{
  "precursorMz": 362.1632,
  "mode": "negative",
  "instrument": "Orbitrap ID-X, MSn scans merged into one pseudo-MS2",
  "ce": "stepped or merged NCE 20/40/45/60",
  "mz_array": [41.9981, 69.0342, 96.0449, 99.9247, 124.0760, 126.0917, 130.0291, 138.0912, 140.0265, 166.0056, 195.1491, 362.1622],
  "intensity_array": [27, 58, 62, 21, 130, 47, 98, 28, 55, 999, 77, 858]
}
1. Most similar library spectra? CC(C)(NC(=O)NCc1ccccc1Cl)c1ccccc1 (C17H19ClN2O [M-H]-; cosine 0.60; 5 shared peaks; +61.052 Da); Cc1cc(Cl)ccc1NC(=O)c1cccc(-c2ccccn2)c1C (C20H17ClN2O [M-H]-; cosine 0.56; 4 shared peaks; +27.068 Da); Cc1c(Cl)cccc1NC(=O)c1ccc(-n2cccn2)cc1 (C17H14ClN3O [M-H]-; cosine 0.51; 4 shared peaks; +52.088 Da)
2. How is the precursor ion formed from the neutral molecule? [M-H]-
3. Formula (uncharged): C19H26ClN3O2
4. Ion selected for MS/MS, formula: C19H25ClN3O2-
5. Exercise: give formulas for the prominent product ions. 166.0056 C8H5ClNO-, 130.0291 C8H4NO-, 124.0760 C7H10NO-
6. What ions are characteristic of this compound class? 41.9981 = cyanate
7. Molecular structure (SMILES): c1cc(C)c(NC(=O)N2CCC(CC(=O)N3CCCC3)CC2)cc1Cl
8. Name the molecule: N-(5-CHLORO-2-METHYLPHENYL)-4-[2-OXO-2-(PYRROLIDIN-1-YL)ETHYL]PIPERIDINE-1-CARBOXAMIDE
